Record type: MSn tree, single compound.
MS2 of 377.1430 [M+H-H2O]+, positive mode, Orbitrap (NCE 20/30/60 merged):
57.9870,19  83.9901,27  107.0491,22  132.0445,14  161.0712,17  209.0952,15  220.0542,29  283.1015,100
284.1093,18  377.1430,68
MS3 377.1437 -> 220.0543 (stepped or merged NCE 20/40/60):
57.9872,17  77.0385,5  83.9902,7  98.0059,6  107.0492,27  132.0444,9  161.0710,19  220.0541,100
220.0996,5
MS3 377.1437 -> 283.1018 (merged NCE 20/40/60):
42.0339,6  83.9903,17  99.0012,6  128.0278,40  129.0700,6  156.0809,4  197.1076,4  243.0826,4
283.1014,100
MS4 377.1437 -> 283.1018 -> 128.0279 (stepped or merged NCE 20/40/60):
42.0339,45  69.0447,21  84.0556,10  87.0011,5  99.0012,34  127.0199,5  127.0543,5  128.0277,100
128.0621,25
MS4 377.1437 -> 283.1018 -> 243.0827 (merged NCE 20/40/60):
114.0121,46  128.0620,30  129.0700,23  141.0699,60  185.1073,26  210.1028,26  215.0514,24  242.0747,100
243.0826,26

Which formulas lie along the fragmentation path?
C21H21N4OS+ -(C11H11N)-> C10H10N3OS+
C21H21N4OS+ -(C6H6O)-> C15H15N4S+ -(C11H9N)-> C4H6N3S+
C21H21N4OS+ -(C6H6O)-> C15H15N4S+ -(C2H2N)-> C13H13N3S+
1. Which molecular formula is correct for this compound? C21H22N4O2S
2. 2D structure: Nn1c(COc2ccccc2)nnc1SCC(=O)c1ccc2c(c1)CCCC2
